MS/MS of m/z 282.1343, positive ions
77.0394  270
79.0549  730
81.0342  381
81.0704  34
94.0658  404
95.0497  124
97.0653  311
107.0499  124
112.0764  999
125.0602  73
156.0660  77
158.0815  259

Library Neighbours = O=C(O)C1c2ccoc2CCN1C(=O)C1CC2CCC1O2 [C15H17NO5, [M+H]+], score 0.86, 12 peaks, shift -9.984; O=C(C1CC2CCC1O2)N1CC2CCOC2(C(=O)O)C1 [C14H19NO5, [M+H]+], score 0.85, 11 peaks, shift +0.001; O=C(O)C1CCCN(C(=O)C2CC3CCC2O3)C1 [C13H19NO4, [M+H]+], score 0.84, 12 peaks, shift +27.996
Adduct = [M+H]+
Formula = C14H19NO5
Smiles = C1(C(=O)O)CC2OCCC2N1C(=O)C1CC2CCC1O2
Instrument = Bruker timsTOF Pro 2
Collision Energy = 40 eV
Ccs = 159.3
